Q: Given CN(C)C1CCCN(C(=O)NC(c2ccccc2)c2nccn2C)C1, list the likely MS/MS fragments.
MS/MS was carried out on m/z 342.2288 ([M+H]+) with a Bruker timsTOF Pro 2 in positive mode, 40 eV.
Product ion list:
|peak_mz|relative abundance [%]|
|-----|-----|
|84.0815|8|
|129.1391|2|
|130.0660|4|
|171.0926|100|
|214.0981|13|
Ion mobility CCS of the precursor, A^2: 259.3
